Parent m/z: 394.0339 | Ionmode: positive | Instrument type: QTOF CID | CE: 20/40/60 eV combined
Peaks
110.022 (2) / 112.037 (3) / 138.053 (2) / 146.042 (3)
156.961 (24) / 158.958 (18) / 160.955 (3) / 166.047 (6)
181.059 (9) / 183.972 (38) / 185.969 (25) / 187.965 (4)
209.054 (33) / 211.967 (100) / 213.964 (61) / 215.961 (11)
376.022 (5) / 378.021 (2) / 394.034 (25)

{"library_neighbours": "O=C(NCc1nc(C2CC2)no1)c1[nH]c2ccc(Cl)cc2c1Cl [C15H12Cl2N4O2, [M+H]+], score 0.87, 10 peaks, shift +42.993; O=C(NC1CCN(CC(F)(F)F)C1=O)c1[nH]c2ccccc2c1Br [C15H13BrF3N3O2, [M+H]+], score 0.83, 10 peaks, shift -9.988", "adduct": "[M+H]+", "formula": "C15H12Cl2F3N3O2", "fragments": "376.022 C15H11Cl2F3N3O+; 166.047 C6H7F3NO+; 112.037 C3H5F3N+", "neutral_losses": "H2O (water) to 376.022", "smiles": "O=C(NC1CCN(CC(F)(F)F)C1=O)c1[nH]c2ccc(Cl)cc2c1Cl"}
